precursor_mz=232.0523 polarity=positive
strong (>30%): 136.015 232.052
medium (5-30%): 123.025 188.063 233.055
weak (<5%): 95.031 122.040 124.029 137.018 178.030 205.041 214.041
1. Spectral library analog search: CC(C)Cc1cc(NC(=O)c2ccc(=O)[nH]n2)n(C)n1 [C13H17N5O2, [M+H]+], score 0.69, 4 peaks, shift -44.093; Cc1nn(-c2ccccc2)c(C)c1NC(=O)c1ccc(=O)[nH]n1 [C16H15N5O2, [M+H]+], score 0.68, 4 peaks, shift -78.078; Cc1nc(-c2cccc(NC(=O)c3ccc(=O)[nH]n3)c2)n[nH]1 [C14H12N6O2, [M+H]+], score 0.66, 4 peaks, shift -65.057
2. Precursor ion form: [M+H-CH3OH]+
3. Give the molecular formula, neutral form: C12H10FN3O3
4. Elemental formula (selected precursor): C11H7FN3O2+
5. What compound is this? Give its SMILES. COC(=O)c1n[nH]cc1NC(=O)c1cccc(F)c1
6. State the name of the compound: methyl 4-(3-fluorobenzamido)-1H-pyrazole-3-carboxylate
7. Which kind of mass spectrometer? Bruker timsTOF Pro 2
8. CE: 20 eV
9. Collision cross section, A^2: 149.2
